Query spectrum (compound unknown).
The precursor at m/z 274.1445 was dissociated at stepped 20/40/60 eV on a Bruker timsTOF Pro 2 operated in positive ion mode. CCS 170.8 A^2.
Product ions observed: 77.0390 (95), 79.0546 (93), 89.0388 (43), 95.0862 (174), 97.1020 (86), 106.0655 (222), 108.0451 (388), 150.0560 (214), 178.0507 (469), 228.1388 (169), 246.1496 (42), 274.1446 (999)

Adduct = [M+H]+
Formula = C16H19NO3
Groups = carboxylic acid; amide; benzene ring
Smiles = O=C(O)Cc1ccc(NC(=O)C2CCC=CCC2)cc1
